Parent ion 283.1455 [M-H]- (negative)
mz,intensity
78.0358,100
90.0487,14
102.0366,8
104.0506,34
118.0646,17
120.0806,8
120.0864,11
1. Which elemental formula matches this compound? C17H20N2O2
2. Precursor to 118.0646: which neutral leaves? C9H11NO2
3. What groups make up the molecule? carboxylic acid, tertiary amine, benzene ring, pyridine
4. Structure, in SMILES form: CCC(c1ccncc1)N(C)Cc1cccc(C(=O)O)c1
5. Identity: 3-({methyl[1-(pyridin-4-yl)propyl]amino}methyl)benzoic acid
6. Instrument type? Bruker timsTOF Pro 2
7. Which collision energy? 60 eV
8. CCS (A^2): 176.6
